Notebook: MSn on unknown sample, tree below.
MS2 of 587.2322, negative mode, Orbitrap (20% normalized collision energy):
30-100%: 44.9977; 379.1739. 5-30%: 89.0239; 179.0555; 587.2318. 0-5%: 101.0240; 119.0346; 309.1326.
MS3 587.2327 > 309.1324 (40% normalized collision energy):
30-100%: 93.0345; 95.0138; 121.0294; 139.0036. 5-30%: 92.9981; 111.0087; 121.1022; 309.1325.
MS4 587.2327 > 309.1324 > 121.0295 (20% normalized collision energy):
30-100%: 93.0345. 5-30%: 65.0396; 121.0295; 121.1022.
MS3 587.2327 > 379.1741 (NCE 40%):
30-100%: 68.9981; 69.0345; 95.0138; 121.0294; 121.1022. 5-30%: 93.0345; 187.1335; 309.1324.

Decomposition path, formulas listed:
C27H39O14- -(C11H18O8)-> C16H21O6- -(C9H16O4)-> C7H5O2-
C27H39O14- -(C7H12O7)-> C20H27O7-
adduct	[M+HCOO]-
formula	C26H38O12
np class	Terpenoids; Monoterpenoids
smiles	CC=C1C(OC2OC(CO)C(O)C(O)C2O)OC=C2C(=O)OC3CC(C(C)CO)C(COC(=O)CC21)C3C
name	Jasminin
main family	Oleaceae
